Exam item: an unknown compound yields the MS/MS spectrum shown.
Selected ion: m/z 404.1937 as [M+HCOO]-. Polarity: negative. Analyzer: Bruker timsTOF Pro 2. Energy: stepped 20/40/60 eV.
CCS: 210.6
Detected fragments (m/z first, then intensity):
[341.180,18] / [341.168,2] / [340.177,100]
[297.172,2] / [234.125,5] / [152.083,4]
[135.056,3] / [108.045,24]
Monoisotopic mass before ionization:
359.1957
What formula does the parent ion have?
C19H26N5O5-
What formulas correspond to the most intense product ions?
340.177 C18H22N5O2-, 234.125 C12H16N3O2-, 152.083 C7H10N3O-, 135.056 C7H7N2O-, 108.045 C6H6NO-
Determine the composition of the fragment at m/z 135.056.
C7H7N2O-
What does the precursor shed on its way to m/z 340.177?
CH4O3
Molecular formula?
C18H25N5O3
How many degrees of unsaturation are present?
9
Functional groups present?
amide; alcohol; piperidine; pyrazole
Identify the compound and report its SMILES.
Cn1nccc1CCC(=O)N1CCCC(O)(Cc2nc(C3CC3)no2)C1
